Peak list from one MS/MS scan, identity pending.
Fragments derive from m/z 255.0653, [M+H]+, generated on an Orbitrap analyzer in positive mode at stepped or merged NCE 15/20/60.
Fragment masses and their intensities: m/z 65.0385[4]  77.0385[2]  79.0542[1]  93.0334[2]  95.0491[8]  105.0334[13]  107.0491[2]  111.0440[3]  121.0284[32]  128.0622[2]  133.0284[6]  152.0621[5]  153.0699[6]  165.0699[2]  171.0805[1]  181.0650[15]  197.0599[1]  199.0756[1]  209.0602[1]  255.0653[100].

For [M+H]+ the neutral molecule weighs 255.0653 - 1.0073 = 254.0580.
Tolerance 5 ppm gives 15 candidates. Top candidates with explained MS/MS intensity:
C6H12FN4O4P 0.0 ppm, 100%
C15H10O4 +0.5 ppm, 100%
C8H10N6O2S -2.2 ppm, 72%
C10H11ClN4O2 +3.8 ppm, 84%
C9H11N4O3P +4.5 ppm, 97%
Rather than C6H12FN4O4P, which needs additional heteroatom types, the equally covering C15H10O4 is selected (+0.5 ppm, RDBE 11).
Assigned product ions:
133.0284 C8H5O2+, loss of C7H6O2
95.0491 C6H7O+, loss of C9H4O3
65.0385 C5H5+, loss of C10H6O4
Which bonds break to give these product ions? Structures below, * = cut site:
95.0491 *c1ccc(O)cc1
How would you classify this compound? Flavonoids / Flavones
Which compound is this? 3,4'-DIHYDROXYFLAVONE, C15H10O4, SMILES c12ccccc1oc(-c1ccc(O)cc1)c(O)c2=O.
